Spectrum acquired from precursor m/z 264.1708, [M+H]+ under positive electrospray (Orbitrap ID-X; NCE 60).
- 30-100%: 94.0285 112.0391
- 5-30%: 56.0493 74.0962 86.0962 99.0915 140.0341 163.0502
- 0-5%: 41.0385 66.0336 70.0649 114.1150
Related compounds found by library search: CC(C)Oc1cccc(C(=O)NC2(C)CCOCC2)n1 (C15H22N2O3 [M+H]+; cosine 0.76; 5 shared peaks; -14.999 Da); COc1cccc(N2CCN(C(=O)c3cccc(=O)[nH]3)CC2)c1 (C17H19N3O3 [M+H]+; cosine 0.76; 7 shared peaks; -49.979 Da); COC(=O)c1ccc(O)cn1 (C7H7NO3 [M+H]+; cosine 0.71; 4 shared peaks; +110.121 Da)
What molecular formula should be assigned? C14H21N3O2
Please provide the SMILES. CCN(CC)C1CCN(C(=O)c2cccc(=O)[nH]2)C1
